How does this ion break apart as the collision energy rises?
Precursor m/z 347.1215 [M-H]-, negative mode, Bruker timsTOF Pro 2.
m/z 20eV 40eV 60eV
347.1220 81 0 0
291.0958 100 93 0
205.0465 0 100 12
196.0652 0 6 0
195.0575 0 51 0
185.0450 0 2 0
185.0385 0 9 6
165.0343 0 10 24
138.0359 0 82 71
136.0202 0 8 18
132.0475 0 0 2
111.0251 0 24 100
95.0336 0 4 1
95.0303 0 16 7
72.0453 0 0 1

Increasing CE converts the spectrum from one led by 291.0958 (C15H13F2N2O2-) to one led by 111.0251 (C6H4FO-).
Annotated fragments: 291.0958 C15H13F2N2O2-; 195.0575 C9H8FN2O2-; 165.0343 C12H5O-; 138.0359 C7H5FNO-; 136.0202 C7H3FNO-; 111.0251 C6H4FO-; 95.0303 C6H4F-. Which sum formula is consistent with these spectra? C18H18F2N2O3. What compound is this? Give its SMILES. CCC(=O)NCC(=O)NCc1ccc(Oc2ccccc2F)c(F)c1.
